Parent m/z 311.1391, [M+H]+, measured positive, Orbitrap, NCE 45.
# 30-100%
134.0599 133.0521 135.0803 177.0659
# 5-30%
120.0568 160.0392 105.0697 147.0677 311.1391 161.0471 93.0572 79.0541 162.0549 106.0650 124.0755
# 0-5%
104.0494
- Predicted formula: C18H18N2O3
- 2D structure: COc1ccc(CCNC(=O)c2cc3nc(C)ccc3o2)cc1
